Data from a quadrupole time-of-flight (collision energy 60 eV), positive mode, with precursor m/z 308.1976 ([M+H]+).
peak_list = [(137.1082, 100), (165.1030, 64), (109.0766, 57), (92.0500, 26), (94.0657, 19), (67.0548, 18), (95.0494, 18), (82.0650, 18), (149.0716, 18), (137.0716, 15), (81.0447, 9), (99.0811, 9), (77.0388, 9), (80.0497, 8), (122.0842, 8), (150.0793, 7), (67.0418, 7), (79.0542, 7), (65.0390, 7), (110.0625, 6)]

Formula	C16H25N3O3
Smiles	C1CCOC(C)C1C(=O)NCc1c(CC)c(CC)n[nH]c1=O
Name	N-[(5,6-diethyl-3-oxo-2,3-dihydropyridazin-4-yl)methyl]-2-methyloxane-3-carboxamide
